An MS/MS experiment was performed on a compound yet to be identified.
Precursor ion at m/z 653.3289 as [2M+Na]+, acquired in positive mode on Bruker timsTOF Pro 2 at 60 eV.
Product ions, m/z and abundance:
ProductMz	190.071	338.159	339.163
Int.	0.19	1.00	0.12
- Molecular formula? C16H21N5O2
- Structural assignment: c1(C(C)(COC)NC(=O)c2nc3n(n2)CCCN3)ccccc1
